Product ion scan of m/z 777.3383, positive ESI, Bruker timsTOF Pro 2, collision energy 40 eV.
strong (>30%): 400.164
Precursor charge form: [2M+Na]+. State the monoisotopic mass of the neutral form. 377.1739. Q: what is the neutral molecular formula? C22H23N3O3. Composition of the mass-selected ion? C44H46N6NaO6+. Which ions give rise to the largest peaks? 400.164 C22H23N3NaO3+.
